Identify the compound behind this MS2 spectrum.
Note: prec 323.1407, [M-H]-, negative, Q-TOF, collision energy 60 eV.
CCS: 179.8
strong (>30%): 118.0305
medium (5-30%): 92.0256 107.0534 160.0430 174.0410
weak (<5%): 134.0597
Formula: C19H20N2O3
Smiles: CCOc1cccc(C(C)NC(=O)Cc2noc3ccccc23)c1
